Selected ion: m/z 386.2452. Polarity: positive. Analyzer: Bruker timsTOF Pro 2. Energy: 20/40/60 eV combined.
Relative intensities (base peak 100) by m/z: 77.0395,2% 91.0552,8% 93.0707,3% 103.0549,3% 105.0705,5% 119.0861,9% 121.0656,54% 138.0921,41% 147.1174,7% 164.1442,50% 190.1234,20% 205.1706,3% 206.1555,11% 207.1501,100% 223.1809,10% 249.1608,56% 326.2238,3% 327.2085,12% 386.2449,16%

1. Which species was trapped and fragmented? [M+H]+
2. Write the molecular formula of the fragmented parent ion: C22H32N3O3+
3. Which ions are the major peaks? 249.1608 C14H21N2O2+; 207.1501 C12H19N2O+; 164.1442 C11H18N+; 138.0921 C8H12NO+; 121.0656 C8H9O+
4. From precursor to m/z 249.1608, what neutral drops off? C8H11NO
5. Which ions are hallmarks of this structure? 91.0552 = benzyl/tropylium
6. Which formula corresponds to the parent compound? C22H31N3O3
7. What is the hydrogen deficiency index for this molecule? 9
8. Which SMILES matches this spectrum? C12CC3CC(CC(C3)C1(CNC(=O)NCCc1ccc(O)cc1)NC(C)=O)C2
